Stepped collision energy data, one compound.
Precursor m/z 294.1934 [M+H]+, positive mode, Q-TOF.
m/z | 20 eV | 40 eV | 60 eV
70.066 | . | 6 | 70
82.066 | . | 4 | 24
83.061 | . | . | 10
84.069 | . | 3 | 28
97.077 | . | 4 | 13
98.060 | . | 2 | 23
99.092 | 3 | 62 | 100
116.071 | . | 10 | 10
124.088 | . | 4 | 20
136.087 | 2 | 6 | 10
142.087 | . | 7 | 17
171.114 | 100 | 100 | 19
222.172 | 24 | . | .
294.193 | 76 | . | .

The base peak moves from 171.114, C8H15N2O2+, at the lowest energy to 99.092, C5H11N2+, at the highest.
Give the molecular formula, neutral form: C14H23N5O2. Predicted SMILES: CC(O)C(=O)N1CCN(Cc2nnc3n2CCCC3)CC1.
